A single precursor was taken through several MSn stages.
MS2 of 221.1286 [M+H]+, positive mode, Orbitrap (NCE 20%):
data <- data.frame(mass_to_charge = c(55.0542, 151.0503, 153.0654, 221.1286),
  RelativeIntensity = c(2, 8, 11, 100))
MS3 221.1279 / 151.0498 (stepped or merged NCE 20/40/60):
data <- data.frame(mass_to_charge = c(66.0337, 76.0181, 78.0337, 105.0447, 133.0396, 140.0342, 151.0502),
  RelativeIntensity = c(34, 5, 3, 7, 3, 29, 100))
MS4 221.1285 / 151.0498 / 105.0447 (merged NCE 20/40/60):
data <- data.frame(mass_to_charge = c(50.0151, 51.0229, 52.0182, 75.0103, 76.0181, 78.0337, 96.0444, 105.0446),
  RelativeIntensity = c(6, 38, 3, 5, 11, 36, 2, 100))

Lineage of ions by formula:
C12H17N2O2+, minus C5H10 gives C7H7N2O2+, minus CH2O2 gives C6H5N2+
formula: C12H16N2O2
name: 2-(2-ethylpyrrolidin-1-yl)pyridine-4-carboxylic acid
smiles: CCC1CCCN1c1cc(C(=O)O)ccn1
